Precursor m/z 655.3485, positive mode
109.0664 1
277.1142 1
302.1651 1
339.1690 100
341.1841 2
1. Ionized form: [2M+Na]+
2. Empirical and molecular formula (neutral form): C18H24N2O3
3. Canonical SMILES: COCC1(C(N)=O)CCCN1C(=O)Cc1ccc2c(c1)CCC2
4. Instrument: Bruker timsTOF Pro 2
5. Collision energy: 60 eV
6. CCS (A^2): 242.3
